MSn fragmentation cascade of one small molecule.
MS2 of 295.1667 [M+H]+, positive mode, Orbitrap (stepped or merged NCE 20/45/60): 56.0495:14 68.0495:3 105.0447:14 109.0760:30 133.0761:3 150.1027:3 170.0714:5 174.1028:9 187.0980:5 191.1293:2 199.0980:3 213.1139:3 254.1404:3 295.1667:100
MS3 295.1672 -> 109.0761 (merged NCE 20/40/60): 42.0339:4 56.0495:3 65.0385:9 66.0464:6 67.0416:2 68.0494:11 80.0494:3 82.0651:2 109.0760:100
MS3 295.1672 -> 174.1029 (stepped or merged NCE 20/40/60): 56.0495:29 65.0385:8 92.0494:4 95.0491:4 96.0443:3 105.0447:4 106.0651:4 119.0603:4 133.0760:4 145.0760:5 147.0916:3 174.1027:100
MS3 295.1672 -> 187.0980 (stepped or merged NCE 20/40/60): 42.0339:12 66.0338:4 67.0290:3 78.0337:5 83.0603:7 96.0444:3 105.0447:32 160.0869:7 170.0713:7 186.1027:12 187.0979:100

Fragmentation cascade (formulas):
C16H19N6+ -(C10H10N4)-> C6H9N2+
C16H19N6+ -(C6H8N2)-> C10H11N4+
Q: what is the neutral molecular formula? C16H18N6
Please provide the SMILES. Cc1cc(Nc2c(C)nn(C)c2C)nc(-c2cccnc2)n1
